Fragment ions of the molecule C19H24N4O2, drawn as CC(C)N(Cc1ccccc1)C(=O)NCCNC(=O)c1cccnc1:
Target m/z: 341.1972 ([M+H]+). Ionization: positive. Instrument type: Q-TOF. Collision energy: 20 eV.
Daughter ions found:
341.197 (19, C19H25N4O2+), 282.125 (2, C16H16N3O2+), 256.145 (10), 192.077 (12, C9H10N3O2+), 176.108 (4, C11H14NO+), 150.128 (50, C10H16N+), 149.071 (4, C8H9N2O+), 148.087 (3, C8H10N3+), 106.029 (10, C6H4NO+), 91.054 (100, C7H7+)
CCS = 187.6
